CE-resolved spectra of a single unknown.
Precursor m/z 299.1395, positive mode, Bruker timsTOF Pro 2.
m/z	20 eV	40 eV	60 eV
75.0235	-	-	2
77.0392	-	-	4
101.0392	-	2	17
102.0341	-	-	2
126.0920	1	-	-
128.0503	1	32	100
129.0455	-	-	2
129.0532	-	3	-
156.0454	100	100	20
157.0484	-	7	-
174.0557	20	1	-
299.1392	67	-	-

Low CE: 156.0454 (C10H6NO+) most intense. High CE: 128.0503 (C9H6N+) most intense.
Adduct: [M+H]+
Fragments: 156.0454 C10H6NO+; 128.0503 C9H6N+
Formula: C17H18N2O3
Smiles: C1C(C(=O)O)CCC(C)N1C(=O)c1cccc2cccnc12
